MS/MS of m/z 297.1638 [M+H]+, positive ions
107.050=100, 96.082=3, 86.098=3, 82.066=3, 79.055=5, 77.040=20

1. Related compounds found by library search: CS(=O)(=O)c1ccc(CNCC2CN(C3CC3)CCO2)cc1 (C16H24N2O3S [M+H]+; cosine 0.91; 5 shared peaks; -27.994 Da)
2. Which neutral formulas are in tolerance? C15H24N2O2S (+2.3 ppm), C17H22F2O2 (-7.6 ppm), C15H21FN2O3 (+9.8 ppm); 23 CHNOPSFCl formulas within 10 ppm
3. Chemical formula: C15H24N2O2S
4. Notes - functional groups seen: sulfone, tertiary amine, benzene ring, piperazine
5. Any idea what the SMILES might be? CN1CCN(Cc2ccc(S(C)(=O)=O)cc2)C(C)(C)C1
6. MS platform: Bruker timsTOF Pro 2
7. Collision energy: 60 eV
8. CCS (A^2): 175.6
